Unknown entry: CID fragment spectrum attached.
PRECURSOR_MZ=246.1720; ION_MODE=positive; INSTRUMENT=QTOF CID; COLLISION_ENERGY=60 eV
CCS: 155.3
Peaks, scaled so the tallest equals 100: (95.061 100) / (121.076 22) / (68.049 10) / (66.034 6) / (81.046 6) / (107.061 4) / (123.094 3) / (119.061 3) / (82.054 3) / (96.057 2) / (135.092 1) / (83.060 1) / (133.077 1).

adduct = [M+H]+
neutral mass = 245.1640
precursor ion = C13H20N5+
fragments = 123.094 C7H11N2+, 121.076 C7H9N2+, 107.061 C6H7N2+, 95.061 C5H7N2+, 81.046 C4H5N2+, 68.049 C4H6N+, 66.034 C4H4N+
formula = C13H19N5
rdbe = 7
groups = secondary amine, imidazole, pyrazole
smiles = c12nccn1CC(CNCc1c[nH]nc1C)CC2
